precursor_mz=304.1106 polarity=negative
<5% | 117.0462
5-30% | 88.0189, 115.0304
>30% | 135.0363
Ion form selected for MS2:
[M-H]-
Candidate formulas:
C15H16FN3O3 (+1.0 ppm), C9H22Cl2FN5O (-2.2 ppm), C18H15N3O2 (+4.8 ppm), C10H22F2NO5P (-8.2 ppm), C23H15N (-8.4 ppm); 41 CHNOPSFCl formulas within 10 ppm
Which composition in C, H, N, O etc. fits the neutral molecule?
C15H16FN3O3
What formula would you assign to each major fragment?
135.0363 C7H4FN2-; 115.0304 C7H3N2-
Q: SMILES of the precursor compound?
O=C(O)CC1CCN(C(=O)c2ncc3c(F)cccn23)CC1
Instrument:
Bruker timsTOF Pro 2
Collision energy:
40 eV
Collision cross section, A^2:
169.7
